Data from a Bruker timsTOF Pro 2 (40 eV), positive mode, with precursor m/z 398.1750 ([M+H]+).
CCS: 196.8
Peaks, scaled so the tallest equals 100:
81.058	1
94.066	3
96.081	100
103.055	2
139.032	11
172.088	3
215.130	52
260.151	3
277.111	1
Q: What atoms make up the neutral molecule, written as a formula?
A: C21H24ClN5O
Q: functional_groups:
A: amide, tertiary amine, benzene ring, pyridine, piperidine, aryl chloride
Q: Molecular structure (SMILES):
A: CC(NC(=O)CN1CCC(c2nnc3ccccn23)CC1)c1ccccc1Cl
